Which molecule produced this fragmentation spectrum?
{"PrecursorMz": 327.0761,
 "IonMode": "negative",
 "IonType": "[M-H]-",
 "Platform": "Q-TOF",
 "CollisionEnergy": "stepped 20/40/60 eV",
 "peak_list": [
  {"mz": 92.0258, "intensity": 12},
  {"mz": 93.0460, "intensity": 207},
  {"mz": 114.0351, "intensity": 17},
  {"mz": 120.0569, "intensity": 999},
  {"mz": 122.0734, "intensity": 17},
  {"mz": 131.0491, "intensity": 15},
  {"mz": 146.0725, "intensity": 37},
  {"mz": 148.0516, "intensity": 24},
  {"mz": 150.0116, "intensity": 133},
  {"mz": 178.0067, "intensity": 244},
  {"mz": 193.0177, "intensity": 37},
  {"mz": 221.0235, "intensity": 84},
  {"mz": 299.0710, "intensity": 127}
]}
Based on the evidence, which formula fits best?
C15H13ClN6O
Inferred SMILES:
O=C(c1cn(-c2ccc(Cl)cc2)nn1)N1CCc2nc[nH]c2C1
